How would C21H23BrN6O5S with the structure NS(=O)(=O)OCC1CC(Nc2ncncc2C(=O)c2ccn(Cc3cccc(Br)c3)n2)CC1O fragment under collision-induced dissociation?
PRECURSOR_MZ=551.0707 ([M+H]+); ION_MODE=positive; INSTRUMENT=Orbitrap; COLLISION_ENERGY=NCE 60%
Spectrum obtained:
79.054 = 4 C6H7+ | 95.024 = 5 C4H3N2O+ | 122.035 = 3 C5H4N3O+ | 130.040 = 3 C7H4N3+ | 168.965 = 100 C7H6Br+ | 184.063 = 3 C5H14NO4S+ | 232.087 = 2 | 262.981 = 6 C11H8BrN2O+ | 280.992 = 9 | 340.019 = 22 C15H11BrN5+ | 358.030 = 16 C15H13BrN5O+
